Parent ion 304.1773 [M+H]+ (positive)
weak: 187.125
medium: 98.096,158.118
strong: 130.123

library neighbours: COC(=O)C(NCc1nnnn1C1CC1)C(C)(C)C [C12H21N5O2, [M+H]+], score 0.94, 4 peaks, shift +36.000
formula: C15H21N5O2
precursor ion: C15H22N5O2+
groups: ester, methoxy, secondary amine, benzene ring
smiles: COC(=O)C(NCc1nnnn1-c1ccccc1)C(C)(C)C
instrument: Bruker timsTOF Pro 2
collision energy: 20 eV
ccs: 173.7
